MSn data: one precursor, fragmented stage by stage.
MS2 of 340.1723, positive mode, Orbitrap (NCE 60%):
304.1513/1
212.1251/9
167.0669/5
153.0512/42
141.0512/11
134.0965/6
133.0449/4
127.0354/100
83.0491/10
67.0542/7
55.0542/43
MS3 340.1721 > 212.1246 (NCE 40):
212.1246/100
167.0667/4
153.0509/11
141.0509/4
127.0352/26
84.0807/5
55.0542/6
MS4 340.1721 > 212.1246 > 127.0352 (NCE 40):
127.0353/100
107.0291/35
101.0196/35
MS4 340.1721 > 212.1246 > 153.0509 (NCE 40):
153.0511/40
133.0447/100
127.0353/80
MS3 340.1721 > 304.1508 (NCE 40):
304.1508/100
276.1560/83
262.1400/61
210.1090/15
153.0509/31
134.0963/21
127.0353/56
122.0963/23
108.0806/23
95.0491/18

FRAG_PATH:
C18H24F2NO3+ -(C6H8O3)-> C12H16F2N+ -(C5H11N)-> C7H5F2+
C18H24F2NO3+ -(C6H8O3)-> C12H16F2N+ -(C3H9N)-> C9H7F2+
C18H24F2NO3+ -(H4O2)-> C18H20F2NO+
ADDUCT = [M+H]+
FORMULA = C18H23F2NO3
SMILES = N1(C(=O)C(O)C2(O)CCC2)CCC(Cc2cc(F)ccc2F)CC1
